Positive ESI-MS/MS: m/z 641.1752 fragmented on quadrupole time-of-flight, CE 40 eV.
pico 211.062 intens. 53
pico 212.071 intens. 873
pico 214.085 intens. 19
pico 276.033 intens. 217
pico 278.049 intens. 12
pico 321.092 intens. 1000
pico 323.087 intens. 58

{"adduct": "[2M+H]+", "formula": "C15H16N2O4S", "groups": "amide, sulfonamide, benzene ring, furan", "smiles": "c1ccc(C(=O)N2CCc3ccc(S(=O)(=O)NCC)cc32)o1", "name": "N-ethyl-1-(furan-2-carbonyl)-2,3-dihydro-1H-indole-6-sulfonamide"}
